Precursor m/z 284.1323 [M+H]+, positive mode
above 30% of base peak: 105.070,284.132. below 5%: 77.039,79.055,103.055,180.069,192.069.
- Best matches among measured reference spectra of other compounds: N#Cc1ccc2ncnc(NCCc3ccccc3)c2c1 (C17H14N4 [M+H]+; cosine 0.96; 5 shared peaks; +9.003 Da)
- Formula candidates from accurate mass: C14H21NO3S (+2.9 ppm), C10H21NO8 (-6.0 ppm), C8H22N5O2PS (+6.5 ppm); 19 CHNOPSFCl formulas within 10 ppm
- Elemental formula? C14H21NO3S
- Peak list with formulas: 105.070 C8H9+
- Count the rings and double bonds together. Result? 5
- Any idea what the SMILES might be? CCN(CCc1ccccc1)C1CS(=O)(=O)CC1O
- MS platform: Bruker timsTOF Pro 2
- CE: 20 eV
- CCS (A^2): 162.7
